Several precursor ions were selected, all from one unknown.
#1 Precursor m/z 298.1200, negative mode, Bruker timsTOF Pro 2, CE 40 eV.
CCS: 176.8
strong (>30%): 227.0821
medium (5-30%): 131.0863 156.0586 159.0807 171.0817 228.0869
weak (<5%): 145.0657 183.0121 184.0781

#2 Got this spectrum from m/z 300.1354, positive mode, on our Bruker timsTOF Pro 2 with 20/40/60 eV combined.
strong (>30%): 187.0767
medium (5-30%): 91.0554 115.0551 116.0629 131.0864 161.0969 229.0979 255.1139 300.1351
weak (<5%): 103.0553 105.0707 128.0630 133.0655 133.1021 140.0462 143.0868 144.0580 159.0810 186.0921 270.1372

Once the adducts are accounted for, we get 299.1273 from 298.1200 as [M-H]-; 299.1281 from 300.1354 as [M+H]+.
Give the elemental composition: C16H17N3O3
Peak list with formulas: from the [M-H]- precursor, 171.0817 C12H11O-; 159.0807 C11H11O-; 131.0863 C10H11-
SMILES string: CCc1ccc2oc(C(=O)Nc3nonc3CC)c(C)c2c1
